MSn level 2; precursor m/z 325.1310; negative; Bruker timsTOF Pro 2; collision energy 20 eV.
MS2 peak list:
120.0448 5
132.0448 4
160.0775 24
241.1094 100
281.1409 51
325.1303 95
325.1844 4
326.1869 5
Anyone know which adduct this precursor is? [M-H]-. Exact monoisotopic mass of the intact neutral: 326.1379. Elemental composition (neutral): C17H18N4O3. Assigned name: 3-{[(4,5-dicyclopropyl-4H-1,2,4-triazol-3-yl)methyl]carbamoyl}benzoic acid. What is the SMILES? O=C(O)c1cccc(C(=O)NCc2nnc(C3CC3)n2C2CC2)c1.
